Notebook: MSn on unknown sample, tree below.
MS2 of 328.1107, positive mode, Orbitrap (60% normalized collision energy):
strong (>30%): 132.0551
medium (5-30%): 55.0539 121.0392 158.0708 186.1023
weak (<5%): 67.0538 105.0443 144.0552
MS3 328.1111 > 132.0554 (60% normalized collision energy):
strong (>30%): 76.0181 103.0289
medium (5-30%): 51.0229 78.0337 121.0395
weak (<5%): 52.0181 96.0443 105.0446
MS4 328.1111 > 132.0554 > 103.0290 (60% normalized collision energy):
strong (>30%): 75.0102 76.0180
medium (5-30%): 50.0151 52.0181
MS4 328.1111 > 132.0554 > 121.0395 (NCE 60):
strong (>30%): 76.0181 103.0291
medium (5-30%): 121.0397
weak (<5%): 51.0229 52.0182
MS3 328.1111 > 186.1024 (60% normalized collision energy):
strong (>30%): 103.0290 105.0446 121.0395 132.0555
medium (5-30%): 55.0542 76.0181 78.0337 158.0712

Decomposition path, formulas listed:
C17H18N3O2S+ -(C10H12O2S)-> C7H6N3+ -(CH3N)-> C6H3N2+
C17H18N3O2S+ -(C6H6O2S)-> C11H12N3+
How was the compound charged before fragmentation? [M+H]+. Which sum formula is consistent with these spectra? C17H17N3O2S. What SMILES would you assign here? N#Cc1cccc(N2CCC(S(=O)(=O)c3ccccc3)CC2)n1. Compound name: 6-[4-(Benzenesulfonyl)piperidin-1-yl]pyridine-2-carbonitrile.
